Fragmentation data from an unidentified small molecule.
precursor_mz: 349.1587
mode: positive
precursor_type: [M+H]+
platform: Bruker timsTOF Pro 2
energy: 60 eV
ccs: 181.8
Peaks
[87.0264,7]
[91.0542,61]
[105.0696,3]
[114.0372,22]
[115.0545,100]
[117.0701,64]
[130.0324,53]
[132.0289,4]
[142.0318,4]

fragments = 142.0318 C6H8NOS+, 130.0324 C5H8NOS+, 117.0701 C9H9+, 115.0545 C9H7+, 114.0372 C5H8NS+
formula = C18H24N2O3S
rdbe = 8
smiles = COCC(C)(NC(=O)CCn1c(C)c(C)sc1=O)c1ccccc1
